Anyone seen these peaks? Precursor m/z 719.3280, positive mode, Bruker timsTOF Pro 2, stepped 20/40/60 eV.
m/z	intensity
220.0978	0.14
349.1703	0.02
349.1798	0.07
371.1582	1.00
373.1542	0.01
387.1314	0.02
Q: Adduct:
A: [2M+Na]+
Q: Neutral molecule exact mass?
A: 348.1685
Q: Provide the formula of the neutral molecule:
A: C18H24N2O5
Q: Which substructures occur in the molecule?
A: carboxylic acid; amide; methoxy; benzene ring; piperidine
Q: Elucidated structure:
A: COc1ccccc1CC(=O)N(C)CC(=O)N1CCC(C(=O)O)CC1
Q: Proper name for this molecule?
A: 1-{2-[2-(2-methoxyphenyl)-N-methylacetamido]acetyl}piperidine-4-carboxylic acid
